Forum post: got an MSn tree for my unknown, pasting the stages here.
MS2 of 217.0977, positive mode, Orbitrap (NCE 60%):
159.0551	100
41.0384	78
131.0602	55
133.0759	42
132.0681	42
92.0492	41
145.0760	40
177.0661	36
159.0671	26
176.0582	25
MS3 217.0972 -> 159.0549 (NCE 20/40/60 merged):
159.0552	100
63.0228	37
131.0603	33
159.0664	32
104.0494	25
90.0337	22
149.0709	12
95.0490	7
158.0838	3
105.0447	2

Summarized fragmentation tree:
C12H13N2O2+ -(C3H6O)-> C9H7N2O+
- By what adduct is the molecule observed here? [M+H]+
- what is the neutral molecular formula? C12H12N2O2
- Give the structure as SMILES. Cc1nc2cc(C(=O)O)ccc2n1C1CC1
